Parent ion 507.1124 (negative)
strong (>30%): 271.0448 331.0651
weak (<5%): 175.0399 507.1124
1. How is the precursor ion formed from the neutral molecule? [M-H]-
2. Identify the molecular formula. C23H24O13
3. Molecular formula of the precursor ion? C23H23O13-
4. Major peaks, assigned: 271.0448 C11H11O8-
5. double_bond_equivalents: 12
6. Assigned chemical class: Benzenoids > Benzene and substituted derivatives > Benzoic acids and derivatives
7. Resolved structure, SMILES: O=C(OCC1OC(OC2CCC(=O)c3c(O)ccc(O)c32)C(O)C(O)C1O)c1cc(O)c(O)c(O)c1
8. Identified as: 5,8-dihydroxy-4-oxo-1,2,3,4-tetrahydro-1-naphthalenyl 6-o-(3,4,5-trihydroxybenzoyl)-beta-d-glucopyranoside
9. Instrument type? Orbitrap ID-X
10. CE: NCE 20
